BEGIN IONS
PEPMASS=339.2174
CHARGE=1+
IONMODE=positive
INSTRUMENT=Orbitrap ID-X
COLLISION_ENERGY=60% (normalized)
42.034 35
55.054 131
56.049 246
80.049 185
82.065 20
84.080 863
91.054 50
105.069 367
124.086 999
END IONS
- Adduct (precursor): [M+H]+
- Proposed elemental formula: C20H26N4O
- What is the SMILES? Cc1cc(N(C)C2CCN(C(=O)CCc3ccccc3)CC2)ncn1
